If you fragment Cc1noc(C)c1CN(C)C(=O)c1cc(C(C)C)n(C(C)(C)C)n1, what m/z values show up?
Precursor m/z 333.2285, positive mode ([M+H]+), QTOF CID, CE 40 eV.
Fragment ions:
68.050;13 (C4H6N+)
110.060;18 (C6H8NO+)
111.092;2 (C6H11N2+)
137.072;100 (C7H9N2O+)
150.103;3 (C8H12N3+)
168.114;28 (C8H14N3O+)
